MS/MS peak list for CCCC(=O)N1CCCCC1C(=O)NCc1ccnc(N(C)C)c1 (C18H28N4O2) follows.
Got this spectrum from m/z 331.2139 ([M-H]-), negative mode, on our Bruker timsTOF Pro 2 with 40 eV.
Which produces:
Minor:
90.0353 [C6H4N-] / 259.1556 [C14H19N4O-]
Intermediate:
121.0771 [C7H9N2-] / 150.1049 [C8H12N3-]
Dominant:
261.1721 [C14H21N4O-]
